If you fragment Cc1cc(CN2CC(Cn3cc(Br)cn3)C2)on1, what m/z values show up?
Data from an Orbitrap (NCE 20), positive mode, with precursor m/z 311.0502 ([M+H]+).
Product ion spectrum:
96.0438(27%)
125.0703(7%)
232.9562(4%)
311.0501(100%)
